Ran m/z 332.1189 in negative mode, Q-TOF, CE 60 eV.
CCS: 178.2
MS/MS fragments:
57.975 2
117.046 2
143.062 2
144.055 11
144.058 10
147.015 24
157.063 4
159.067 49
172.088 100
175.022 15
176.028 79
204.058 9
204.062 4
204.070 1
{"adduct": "[M-H]-", "formula": "C15H19N5O2S", "smiles": "c1cccc(-c2nnc(SCC(=O)NC(=O)NCC)n2CC)c1"}
